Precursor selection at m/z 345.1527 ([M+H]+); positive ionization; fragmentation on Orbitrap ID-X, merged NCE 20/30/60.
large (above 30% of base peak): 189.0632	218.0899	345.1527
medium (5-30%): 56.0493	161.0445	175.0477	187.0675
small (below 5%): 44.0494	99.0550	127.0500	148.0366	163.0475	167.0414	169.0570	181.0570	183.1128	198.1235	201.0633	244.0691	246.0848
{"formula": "C15H19F3N4O2", "smiles": "FC(F)(F)c1cc(N2CCN(C(=O)NCC(C)C)CC2=O)ccn1"}
